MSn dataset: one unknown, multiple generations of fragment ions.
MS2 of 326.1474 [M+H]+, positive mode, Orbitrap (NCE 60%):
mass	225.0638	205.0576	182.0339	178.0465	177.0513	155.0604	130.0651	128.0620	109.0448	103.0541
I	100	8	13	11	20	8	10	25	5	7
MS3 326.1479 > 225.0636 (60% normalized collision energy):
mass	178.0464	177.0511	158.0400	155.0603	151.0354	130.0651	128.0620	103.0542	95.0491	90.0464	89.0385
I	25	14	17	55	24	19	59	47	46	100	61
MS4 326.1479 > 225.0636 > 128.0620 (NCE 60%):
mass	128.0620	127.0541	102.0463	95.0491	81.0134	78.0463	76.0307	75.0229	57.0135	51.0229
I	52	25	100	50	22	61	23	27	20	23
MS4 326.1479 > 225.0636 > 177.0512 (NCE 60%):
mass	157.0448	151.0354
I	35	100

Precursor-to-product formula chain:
C16H19F3N3O+ -(C5H11NO)-> C11H8F3N2+ -(CF3N2)-> C10H8+
C16H19F3N3O+ -(C5H11NO)-> C11H8F3N2+ -(FHN2)-> C11H7F2+
Anyone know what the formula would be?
C16H18F3N3O
Which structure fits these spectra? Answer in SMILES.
FC(F)(F)c1ccn(-c2ccc(CNC3CCOCC3)cc2)n1
Name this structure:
N-({4-[3-(trifluoromethyl)-1H-pyrazol-1-yl]phenyl}methyl)oxan-4-amine
